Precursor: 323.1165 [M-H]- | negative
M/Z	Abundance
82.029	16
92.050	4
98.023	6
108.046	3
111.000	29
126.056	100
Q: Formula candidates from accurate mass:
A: C16H21ClN2O3 (-0.9 ppm), C14H18ClFN6 (-8.6 ppm), C16H21ClF4 (-9.3 ppm); 48 CHNOPSFCl formulas within 10 ppm
Q: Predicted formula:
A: C16H21ClN2O3
Q: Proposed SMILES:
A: CC(c1ccc(Cl)cc1)N(C)C(=O)CN1CCCC1C(=O)O
Q: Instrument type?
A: Bruker timsTOF Pro 2
Q: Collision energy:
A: 60 eV
Q: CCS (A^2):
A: 177.1
